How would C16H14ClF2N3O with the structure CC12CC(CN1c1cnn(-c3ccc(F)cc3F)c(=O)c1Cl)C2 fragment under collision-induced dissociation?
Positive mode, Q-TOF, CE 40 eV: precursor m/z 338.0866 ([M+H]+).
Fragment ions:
338.0872 16
298.0545 17
270.0239 17
258.0241 100
256.0212 19
140.0309 33
128.9856 16
128.0310 11
81.0698 83
79.0541 54
77.0387 12
Collision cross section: 171.2
